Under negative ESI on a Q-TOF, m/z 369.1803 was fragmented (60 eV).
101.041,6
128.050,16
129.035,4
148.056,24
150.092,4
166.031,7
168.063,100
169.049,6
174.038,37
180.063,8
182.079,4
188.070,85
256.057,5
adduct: [M-H]-
formula: C19H25F3N2O2
smiles: O=C(Nc1cccc(CCC(F)(F)F)c1)C1COCCN1C1CCCC1
name: 4-cyclopentyl-N-[3-(3,3,3-trifluoropropyl)phenyl]morpholine-3-carboxamide
